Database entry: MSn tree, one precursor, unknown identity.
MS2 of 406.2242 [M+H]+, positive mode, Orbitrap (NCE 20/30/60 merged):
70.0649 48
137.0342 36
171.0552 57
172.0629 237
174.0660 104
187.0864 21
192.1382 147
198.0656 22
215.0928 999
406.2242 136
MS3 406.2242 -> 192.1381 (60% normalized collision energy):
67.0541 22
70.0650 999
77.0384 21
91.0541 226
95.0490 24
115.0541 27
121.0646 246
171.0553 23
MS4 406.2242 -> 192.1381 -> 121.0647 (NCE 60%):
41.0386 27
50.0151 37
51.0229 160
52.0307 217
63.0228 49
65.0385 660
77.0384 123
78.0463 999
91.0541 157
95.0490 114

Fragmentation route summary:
C23H28N5O2+ -(C11H10N4O)-> C12H18NO+ -(C4H9N)-> C8H9O+
Give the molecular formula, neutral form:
C23H27N5O2
Compound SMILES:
COc1cccc(CC2CCCN2C(=O)Nc2ccc(-n3nc(C)cc3C)nc2)c1
